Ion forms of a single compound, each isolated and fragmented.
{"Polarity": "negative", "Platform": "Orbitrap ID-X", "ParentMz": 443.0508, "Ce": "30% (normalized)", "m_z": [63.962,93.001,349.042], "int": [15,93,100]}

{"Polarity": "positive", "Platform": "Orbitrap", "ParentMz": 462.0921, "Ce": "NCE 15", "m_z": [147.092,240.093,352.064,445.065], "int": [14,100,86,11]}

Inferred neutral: 444.0581 from 443.0508 as [M-H]-, 444.0583 from 462.0921 as [M+NH4]+
Formula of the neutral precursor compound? C18H21ClN2O5S2. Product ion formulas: from the [M-H]- precursor, 349.042 C16H14ClN2O3S-; 93.001 C2H5O2S-; 63.962 O2S-. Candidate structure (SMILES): CCS(=O)(=O)N1CCCc2cc(NS(=O)(=O)c3cc(Cl)ccc3OC)ccc21.
